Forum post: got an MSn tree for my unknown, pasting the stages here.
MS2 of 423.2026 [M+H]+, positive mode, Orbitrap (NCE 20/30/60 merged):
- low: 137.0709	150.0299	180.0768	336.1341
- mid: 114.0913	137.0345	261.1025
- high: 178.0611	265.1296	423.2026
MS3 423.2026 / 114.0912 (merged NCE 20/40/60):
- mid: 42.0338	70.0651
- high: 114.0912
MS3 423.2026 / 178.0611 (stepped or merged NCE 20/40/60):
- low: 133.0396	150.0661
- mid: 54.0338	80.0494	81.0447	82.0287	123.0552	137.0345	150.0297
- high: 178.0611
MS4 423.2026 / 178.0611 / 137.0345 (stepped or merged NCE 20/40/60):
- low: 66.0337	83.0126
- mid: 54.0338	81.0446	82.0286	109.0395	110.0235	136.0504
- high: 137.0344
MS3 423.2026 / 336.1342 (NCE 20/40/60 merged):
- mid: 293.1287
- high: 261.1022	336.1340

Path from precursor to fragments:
C23H27N4O4+, minus C17H15N3O3 gives C6H12NO+
C23H27N4O4+, minus C15H19NO2 gives C8H8N3O2+, minus C2H3N gives C6H5N2O2+
C23H27N4O4+, minus C4H9NO gives C19H18N3O3+
{"formula": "C23H26N4O4", "smiles": "COc1ccc2ccccc2c1C1NC(=O)NC2=C1C(=O)N(CCN1CCOCC1)C2"}
